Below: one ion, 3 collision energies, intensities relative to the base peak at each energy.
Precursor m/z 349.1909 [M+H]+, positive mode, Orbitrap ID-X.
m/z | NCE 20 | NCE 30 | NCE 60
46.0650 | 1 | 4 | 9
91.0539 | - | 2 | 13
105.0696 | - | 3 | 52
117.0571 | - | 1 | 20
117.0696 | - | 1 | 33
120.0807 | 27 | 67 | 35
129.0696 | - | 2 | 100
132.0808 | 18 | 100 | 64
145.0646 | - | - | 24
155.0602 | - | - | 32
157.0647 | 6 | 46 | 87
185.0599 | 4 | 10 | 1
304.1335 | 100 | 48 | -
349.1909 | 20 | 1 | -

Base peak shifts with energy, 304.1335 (C20H18NO2+) first, then 129.0696 (C10H9+) at the top of the ramp.
- Proposed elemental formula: C22H24N2O2
- Proposed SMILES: CN(C)C(CNC(=O)COc1ccc2ccccc2c1)c1ccccc1
